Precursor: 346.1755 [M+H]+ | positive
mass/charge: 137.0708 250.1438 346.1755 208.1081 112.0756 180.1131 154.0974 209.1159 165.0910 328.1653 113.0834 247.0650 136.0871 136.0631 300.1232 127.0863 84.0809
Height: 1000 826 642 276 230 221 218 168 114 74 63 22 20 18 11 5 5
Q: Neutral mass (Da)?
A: 345.1689
Q: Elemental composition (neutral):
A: C18H23N3O4
Q: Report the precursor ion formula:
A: C18H24N3O4+
Q: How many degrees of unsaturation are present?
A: 9
Q: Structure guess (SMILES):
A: CCOc1ccc(OC(C)C(=O)NCCCn2ncccc2=O)cc1
Q: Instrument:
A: Orbitrap ID-X
Q: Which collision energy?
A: NCE 20
